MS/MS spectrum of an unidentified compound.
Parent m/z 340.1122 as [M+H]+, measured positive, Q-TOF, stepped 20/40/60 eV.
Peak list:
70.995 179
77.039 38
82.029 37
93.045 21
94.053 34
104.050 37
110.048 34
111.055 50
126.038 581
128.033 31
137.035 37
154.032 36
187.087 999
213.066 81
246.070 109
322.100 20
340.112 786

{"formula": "C18H17N3O2S", "smiles": "CCc1nc(CC(=O)Nc2cnccc2Oc2ccccc2)cs1"}
